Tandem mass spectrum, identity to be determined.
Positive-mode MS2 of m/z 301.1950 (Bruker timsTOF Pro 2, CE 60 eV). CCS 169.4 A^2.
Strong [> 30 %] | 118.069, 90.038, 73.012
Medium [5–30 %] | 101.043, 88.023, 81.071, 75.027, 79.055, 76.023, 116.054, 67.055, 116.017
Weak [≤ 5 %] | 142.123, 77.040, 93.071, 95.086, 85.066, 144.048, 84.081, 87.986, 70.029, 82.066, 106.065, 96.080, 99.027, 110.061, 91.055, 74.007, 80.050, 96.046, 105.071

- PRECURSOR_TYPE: [M+H]+
- What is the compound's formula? C15H28N2O2S
- Structure, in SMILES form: CC(C)C1OCCCC1CNC(=O)N1CCCSCC1
